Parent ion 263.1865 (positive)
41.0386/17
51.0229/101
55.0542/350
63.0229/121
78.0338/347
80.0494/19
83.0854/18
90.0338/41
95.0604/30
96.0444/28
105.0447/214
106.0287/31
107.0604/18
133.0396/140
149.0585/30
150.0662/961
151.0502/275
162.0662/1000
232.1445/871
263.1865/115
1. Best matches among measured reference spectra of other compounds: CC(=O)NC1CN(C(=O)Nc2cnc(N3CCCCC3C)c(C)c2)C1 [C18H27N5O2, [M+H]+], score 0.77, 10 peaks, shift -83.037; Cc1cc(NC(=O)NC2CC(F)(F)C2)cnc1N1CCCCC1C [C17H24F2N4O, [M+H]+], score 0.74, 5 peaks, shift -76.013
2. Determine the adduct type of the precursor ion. [M+H]+
3. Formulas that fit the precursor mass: C14H22N4O (-0.5 ppm), C14H30S2 (+1.3 ppm), C11H23FN4O2 (-4.9 ppm); 4 CHNOPSFCl formulas within 5 ppm
4. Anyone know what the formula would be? C14H22N4O
5. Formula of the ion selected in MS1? C14H23N4O+
6. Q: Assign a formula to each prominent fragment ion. 232.1445 C13H18N3O+, 162.0662 C8H8N3O+, 150.0662 C7H8N3O+, 105.0447 C6H5N2+, 55.0542 C4H7+
7. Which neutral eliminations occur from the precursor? CH5N (methylamine) to 232.1445
8. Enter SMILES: CNC(=O)Nc1cnc(N2CCCCC2C)c(C)c1
9. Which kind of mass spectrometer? Orbitrap ID-X, MSn scans merged into one pseudo-MS2
10. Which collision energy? NCE 20/30/40/60 merged
